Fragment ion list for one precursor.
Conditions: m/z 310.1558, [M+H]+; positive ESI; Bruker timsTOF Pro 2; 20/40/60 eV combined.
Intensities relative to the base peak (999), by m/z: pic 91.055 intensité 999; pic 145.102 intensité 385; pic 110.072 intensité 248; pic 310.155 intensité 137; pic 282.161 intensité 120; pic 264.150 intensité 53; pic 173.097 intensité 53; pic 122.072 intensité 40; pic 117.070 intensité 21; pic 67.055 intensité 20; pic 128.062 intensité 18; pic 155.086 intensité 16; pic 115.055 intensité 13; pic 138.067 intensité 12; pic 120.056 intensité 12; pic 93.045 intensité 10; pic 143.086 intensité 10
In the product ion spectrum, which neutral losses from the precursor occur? CO (carbon monoxide) to 282.161. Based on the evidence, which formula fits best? C18H19N3O2. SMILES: Cc1cc(Cc2noc(C3CCC(c4ccccc4)C3)n2)no1.
